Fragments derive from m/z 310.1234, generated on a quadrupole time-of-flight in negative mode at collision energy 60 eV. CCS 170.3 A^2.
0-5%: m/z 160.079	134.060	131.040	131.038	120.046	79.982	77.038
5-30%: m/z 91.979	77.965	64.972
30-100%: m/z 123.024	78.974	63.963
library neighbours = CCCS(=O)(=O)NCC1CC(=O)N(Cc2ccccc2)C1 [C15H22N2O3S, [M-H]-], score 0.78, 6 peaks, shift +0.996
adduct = [M-H]-
candidate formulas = C14H21N3O3S (+1.0 ppm), C9H22ClN7OS (+3.8 ppm), C12H26NO4PS (-4.3 ppm), C15H22NO4P (+6.5 ppm), C10H21N3O8 (-7.0 ppm); 35 CHNOPSFCl formulas within 10 ppm
formula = C14H21N3O3S
fragments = 123.024 C2H7N2O2S-, 120.046 C7H6NO-, 79.982 H2NO2S-, 78.974 HNO2S-, 77.965 NO2S-, 77.038 C6H5-, 64.972 HO2S-, 63.963 O2S-
groups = amide; sulfonamide; benzene ring; piperidine
smiles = CN(C)S(=O)(=O)NC1CCCN(C(=O)c2ccccc2)C1
